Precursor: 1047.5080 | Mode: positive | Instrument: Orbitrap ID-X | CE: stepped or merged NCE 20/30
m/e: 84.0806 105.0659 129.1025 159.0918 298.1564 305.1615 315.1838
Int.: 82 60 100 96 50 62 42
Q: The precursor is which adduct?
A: [M+H]+
Q: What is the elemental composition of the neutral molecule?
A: C58H66N10O9
Q: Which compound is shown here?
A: Pasireotide
Q: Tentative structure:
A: c1ccccc1C1NC(=O)C2CC(OC(=O)NCCN)CN2C(=O)C(Cc2ccccc2)NC(=O)C(Cc2ccc(OCc3ccccc3)cc2)NC(=O)C(CCCCN)NC(=O)C(Cc2c[nH]c3ccccc23)NC1=O
